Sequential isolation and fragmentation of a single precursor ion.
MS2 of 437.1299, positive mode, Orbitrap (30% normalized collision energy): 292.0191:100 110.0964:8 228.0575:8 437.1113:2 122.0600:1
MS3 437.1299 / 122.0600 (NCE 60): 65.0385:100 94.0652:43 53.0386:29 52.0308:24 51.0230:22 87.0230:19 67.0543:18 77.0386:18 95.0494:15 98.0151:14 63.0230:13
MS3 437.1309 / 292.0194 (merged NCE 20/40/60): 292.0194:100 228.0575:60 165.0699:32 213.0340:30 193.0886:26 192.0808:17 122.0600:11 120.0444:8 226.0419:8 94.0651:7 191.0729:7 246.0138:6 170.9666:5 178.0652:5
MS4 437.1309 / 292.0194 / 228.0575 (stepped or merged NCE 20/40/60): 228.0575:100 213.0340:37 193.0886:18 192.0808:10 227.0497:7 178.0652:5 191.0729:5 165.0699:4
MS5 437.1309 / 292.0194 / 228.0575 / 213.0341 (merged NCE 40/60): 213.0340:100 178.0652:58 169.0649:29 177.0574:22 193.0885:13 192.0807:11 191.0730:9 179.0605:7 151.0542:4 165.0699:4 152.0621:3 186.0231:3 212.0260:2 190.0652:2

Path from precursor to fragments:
C21H26ClN2O4S+, minus C7H15NO2 gives C14H11ClNO2S+, minus O2S gives C14H11ClN+, minus CH3 gives C13H8ClN+
Q: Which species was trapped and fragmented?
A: [M+H]+
Q: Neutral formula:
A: C21H25ClN2O4S
Q: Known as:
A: Tianeptine
Q: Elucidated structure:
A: CN1c2ccccc2C(NCCCCCCC(=O)O)c2ccc(Cl)cc2S1(=O)=O
